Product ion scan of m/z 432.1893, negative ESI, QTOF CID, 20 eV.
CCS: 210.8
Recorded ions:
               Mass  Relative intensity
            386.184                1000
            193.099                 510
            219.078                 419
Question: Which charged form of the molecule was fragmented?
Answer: [M+HCOO]-
Question: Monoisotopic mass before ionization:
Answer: 387.1907
Question: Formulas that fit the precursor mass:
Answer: C19H25N5O4 (+1.1 ppm), C13H31Cl2N7O2 (-1.4 ppm), C22H24F3N3 (-2.9 ppm), C18H30ClN3O4 (-3.6 ppm), C10H30N9O3PS (-4.9 ppm); 70 CHNOPSFCl formulas within 10 ppm
Question: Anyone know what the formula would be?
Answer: C19H25N5O4
Question: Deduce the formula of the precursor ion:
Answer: C20H26N5O6-
Question: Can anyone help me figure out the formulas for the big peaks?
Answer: 386.184 C19H24N5O4-, 219.078 C11H11N2O3-, 193.099 C10H13N2O2-
Question: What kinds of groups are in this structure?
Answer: amide, methoxy, urea, benzene ring, pyrazole
Question: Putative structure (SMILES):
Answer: COc1cccc(C(=O)NCCNC(=O)Nc2cnn(CC3CCCO3)c2)c1
Question: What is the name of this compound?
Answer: 3-methoxy-N-{2-[({1-[(oxolan-2-yl)methyl]-1H-pyrazol-4-yl}carbamoyl)amino]ethyl}benzamide
